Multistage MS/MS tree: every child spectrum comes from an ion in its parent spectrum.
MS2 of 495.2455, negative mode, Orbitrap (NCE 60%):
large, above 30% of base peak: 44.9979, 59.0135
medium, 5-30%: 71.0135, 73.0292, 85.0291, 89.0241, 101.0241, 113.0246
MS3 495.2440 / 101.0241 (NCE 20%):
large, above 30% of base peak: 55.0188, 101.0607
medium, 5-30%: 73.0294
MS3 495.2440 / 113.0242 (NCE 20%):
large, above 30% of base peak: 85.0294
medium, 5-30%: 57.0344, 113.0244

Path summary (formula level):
C22H39O12-, minus C18H34O9 gives C4H5O3-
C22H39O12-, minus C17H34O9 gives C5H5O3-
Adduct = [M+HCOO]-
Formula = C21H38O10
Class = Lipids and lipid-like molecules > Prenol lipids > Terpene glycosides
Smiles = CC(C)(OC1OC(CO)C(O)C(O)C1O)C1CCC(O)(CO)C2CC(O)C(C)(O)C2C1
Name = Atractyloside B
